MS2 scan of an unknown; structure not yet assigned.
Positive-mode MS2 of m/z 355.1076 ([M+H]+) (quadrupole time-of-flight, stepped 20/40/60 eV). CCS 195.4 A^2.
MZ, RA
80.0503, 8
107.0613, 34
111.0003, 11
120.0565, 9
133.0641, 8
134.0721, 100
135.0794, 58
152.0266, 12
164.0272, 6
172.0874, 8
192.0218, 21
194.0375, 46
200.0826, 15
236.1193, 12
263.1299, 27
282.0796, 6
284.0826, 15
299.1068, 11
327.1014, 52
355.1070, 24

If [M+H]+ is correct, the neutral compound is 355.1076 - 1.0073 = 354.1003 Da.
Within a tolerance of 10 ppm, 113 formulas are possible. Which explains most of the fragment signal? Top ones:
C13H16FN6O3P -0.6 ppm, 97%
C12H12F2N8O3 +0.8 ppm, 94%
C14H18N4O5S +1.5 ppm, 97%
C17H15ClN6O +2.1 ppm, 100%
C16H15N6O2P +2.6 ppm, 100%
Both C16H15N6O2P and C17H15ClN6O rationalize the MS/MS pattern to the same extent, and the correct formula is C17H15ClN6O (+2.1 ppm, RDBE 13).
Sub-formulas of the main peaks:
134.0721 C7H8N3+, loss of C10H8ClN3O
120.0565 C6H6N3+, loss of C11H10ClN3O
111.0003 C6H4Cl+, loss of C11H12N6O
107.0613 C6H7N2+, loss of C11H9ClN4O
Substructure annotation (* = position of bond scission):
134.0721 *N1CCc2cncnc2C1
111.0003 *c1cccc(Cl)c1
The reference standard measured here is 1-(3-chlorophenyl)-5-methyl-4-{5H,6H,7H,8H-pyrido[3,4-d]pyrimidine-7-carbonyl}-1H-1,2,3-triazole, C17H15ClN6O, c12ncncc1CCN(C(=O)c1nnn(-c3cccc(Cl)c3)c1C)C2.
